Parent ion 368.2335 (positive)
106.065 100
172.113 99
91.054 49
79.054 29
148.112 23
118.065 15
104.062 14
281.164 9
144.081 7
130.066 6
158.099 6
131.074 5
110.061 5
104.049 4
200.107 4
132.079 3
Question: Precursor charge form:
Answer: [M+H]+
Question: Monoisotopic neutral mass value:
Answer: 367.2260
Question: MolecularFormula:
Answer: C22H29N3O2
Question: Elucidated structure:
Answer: Cc1cnccc1OC1CCN(C(C(=O)NC(C)C)c2ccccc2)CC1
Question: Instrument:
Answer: Bruker timsTOF Pro 2
Question: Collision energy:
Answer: 60 eV
Question: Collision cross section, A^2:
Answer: 196.5
